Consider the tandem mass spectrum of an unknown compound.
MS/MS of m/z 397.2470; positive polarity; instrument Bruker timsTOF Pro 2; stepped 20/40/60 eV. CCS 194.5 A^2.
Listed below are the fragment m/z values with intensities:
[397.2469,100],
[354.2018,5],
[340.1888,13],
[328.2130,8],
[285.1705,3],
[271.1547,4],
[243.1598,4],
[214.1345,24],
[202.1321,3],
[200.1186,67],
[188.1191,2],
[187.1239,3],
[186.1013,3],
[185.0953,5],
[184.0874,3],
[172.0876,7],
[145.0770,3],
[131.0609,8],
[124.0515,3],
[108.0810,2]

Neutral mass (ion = [M+H]+): 397.2470 - 1.0073 = 396.2397 Da.
At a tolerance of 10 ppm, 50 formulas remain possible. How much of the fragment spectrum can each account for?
C17H29FN8O2 -0.1 ppm, 77%
C18H33N6O2P -1.4 ppm, 85%
C20H28N8O +2.8 ppm, 94%
C12H32N10O3S +4.5 ppm, 83%
Best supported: C20H28N8O, mass error +2.8 ppm, RDBE 11.
Taking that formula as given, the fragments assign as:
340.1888 C17H22N7O+, loss of C3H7N
328.2130 C18H26N5O+, loss of C2H3N3
214.1345 C13H16N3+, loss of C7H13N5O
200.1186 C12H14N3+, loss of C8H15N5O
131.0609 C8H7N2+, loss of C12H22N6O
Substructures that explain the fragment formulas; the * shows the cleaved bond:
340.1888 *C(c1ccnc(N2CCCC2)n1)C1(*)CN(C(=O)CCn2cncn2)C1
328.2130 *CCC(=O)N1CC2(CN(C)CC2c2ccnc(N3CCCC3)n2)C1
This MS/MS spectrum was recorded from CN1CC(c2ccnc(N3CCCC3)n2)C2(C1)CN(C(=O)CCn1cncn1)C2, which has the formula C20H28N8O.
